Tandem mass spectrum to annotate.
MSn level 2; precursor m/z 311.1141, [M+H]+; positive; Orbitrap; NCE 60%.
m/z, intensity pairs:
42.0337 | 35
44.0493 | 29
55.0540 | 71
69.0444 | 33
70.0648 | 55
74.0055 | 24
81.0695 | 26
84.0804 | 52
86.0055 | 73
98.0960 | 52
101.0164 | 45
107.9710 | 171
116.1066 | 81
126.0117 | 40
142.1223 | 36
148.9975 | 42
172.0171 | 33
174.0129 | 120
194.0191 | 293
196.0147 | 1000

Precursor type [M+H]+; M(neutral) = 311.1141 - 1.0073 = 310.1068 Da.
Candidates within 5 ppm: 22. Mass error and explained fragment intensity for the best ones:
C14H16F2N4S +1.4 ppm, 76%
C11H17F3N4OS -2.2 ppm, 99%
C13H15FN4O4 -2.9 ppm, 78%
C14H19N2O4P -4.6 ppm, 73%
Preferred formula C11H17F3N4OS -- -2.2 ppm, RDBE 4, strongest fragment support.
Annotated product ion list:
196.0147 C5H5F3N3S+, loss of C6H13NO
148.9975 C4H3F2N2S+, loss of C7H15FN2O
142.1223 C8H16NO+, loss of C3H2F3N3S
126.0117 C4H4N3S+, loss of C7H14F3NO
116.1066 C6H14NO+, loss of C5H4F3N3S
98.0960 C6H12N+, loss of C5H6F3N3OS
84.0804 C5H10N+, loss of C6H8F3N3OS
70.0648 C4H8N+, loss of C7H10F3N3OS
55.0540 C4H7+, loss of C7H11F3N4OS
Rough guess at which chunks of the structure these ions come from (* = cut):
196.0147 *CCNc1nc(C(F)(F)F)ns1
142.1223 *CCN1CCOC(C)(C)C1
126.0117 *CCNc1nc(*)ns1
116.1066 *N1CCOC(C)(C)C1
The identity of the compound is CC1(C)CN(CCNc2nc(C(F)(F)F)ns2)CCO1, formula C11H17F3N4OS.
